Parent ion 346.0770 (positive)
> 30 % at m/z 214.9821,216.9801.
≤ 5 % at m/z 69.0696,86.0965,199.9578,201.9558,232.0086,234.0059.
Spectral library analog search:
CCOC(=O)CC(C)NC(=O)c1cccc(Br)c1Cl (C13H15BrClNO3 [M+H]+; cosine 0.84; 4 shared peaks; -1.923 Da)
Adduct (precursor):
[M+H]+
Q: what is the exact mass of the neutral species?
345.0688
Q: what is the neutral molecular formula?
C13H20BrN3O3
Putative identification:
(2S,3S)-2-{[4-bromo-3-(propan-2-yl)-1H-pyrazol-5-yl]formamido}-3-methylpentanoic acid
SMILES:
CC(C)c1n[nH]c(C(=O)NC(C(=O)O)C(C)CC)c1Br
MS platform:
Bruker timsTOF Pro 2
Energy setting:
40 eV
Collision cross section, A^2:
170.1
